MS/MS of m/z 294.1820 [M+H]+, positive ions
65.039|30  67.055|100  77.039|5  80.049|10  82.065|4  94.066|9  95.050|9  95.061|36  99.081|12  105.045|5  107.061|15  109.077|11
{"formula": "C15H23N3O3", "fragments": "107.061 C6H7N2+; 99.081 C6H11O+; 95.061 C5H7N2+; 67.055 C5H7+; 65.039 C5H5+", "smiles": "C(=O)(N1CCOC(c2cnn(C)c2)C1)C1(COC)CCC1", "instrument": "Bruker timsTOF Pro 2", "collision_energy": "60 eV", "ccs": "168.1"}
